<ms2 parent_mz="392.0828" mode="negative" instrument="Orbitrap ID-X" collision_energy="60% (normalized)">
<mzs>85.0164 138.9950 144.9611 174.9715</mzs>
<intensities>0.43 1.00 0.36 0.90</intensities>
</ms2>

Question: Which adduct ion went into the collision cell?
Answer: [M-H]-
Question: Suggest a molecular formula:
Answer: C20H21Cl2NO3
Question: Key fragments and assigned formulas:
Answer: 174.9715 C7H5Cl2O-; 144.9611 C6H3Cl2-; 138.9950 C7H4ClO-; 85.0164 C3H3NO2-
Question: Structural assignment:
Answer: O=C(NCC1(c2ccccc2)CCOCC1)C(O)c1cc(Cl)cc(Cl)c1
